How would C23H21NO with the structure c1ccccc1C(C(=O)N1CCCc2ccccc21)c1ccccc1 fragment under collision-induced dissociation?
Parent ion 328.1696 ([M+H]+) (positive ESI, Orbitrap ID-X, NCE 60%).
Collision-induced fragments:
222.1278 (43) C16H16N+,
194.0963 (174) C14H12N+,
172.0757 (352) C11H10NO+,
167.0854 (1000) C13H11+,
166.0777 (54) C13H10+,
165.0698 (152) C13H9+,
162.0911 (28) C10H12NO+,
152.0618 (136),
144.0806 (101) C10H10N+,
134.0963 (145) C9H12N+,
132.0805 (30) C9H10N+,
132.0442 (24) C8H6NO+,
106.0649 (472) C7H8N+,
91.0540 (42) C7H7+
